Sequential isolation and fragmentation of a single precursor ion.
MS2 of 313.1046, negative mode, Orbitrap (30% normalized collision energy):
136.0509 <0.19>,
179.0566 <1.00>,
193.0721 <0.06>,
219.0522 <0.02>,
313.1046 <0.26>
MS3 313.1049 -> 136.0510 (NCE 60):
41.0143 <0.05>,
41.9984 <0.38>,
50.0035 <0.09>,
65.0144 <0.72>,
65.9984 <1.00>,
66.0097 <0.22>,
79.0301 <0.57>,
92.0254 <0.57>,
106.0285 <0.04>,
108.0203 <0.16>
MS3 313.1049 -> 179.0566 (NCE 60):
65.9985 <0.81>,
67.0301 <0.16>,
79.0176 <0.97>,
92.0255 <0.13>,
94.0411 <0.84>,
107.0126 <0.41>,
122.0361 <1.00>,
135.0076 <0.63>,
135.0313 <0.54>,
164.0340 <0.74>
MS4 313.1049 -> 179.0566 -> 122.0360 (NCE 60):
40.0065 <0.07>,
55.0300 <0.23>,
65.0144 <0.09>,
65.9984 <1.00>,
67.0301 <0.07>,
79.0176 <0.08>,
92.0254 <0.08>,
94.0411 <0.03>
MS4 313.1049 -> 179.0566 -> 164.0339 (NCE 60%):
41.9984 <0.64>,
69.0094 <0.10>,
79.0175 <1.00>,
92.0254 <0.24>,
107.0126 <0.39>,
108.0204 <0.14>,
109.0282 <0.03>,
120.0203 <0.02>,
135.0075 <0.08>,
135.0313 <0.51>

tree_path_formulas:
C14H13N6O3- -(C7H6N2O)-> C7H7N4O2- -(C2H3NO)-> C5H4N3O-
C14H13N6O3- -(C7H6N2O)-> C7H7N4O2- -(CH3)-> C6H4N4O2-
1. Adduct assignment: [M-H]-
2. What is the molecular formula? C14H14N6O3
3. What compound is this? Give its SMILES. c1(=O)c2c(ncn2CC(=O)Nc2ccncc2)n(C)c(=O)n1C
